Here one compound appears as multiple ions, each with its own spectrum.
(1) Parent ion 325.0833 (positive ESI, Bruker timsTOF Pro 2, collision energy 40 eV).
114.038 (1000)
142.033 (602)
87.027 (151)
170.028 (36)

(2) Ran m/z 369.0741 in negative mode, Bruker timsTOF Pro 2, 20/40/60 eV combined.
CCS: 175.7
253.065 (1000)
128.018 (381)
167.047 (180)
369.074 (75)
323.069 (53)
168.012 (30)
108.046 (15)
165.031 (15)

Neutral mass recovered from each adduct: 324.0760 from 325.0833 as [M+H]+; 324.0759 from 369.0741 as [M+HCOO]-.
{"formula": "C12H15F3N2O3S", "fragments": "from the [M+H]+ precursor, 142.033 C6H8NOS+", "smiles": "Cc1sc(=O)n(CC(=O)N2CCC(O)(C(F)(F)F)C2)c1C"}
